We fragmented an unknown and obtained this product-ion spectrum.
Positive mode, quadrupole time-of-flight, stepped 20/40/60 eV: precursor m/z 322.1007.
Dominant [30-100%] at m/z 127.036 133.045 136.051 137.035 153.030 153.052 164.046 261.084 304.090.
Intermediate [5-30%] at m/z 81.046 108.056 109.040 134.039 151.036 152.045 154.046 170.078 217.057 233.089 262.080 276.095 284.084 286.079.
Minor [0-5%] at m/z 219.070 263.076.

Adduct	[M+H]+
Neutral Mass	321.0925
Precursor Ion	C15H14F2N3O3+
Fragments	261.084 C14H11F2N2O+; 153.052 C9H7F2+; 153.030 C6H5N2O3+; 133.045 C9H6F+; 127.036 C7H5F2+
Formula	C15H13F2N3O3
Rdbe	10
Groups	carboxylic acid, amide, benzene ring, pyrazole, aryl fluoride
Smiles	Cn1ncc(C(=O)O)c1C(=O)NC1CC1c1cccc(F)c1F
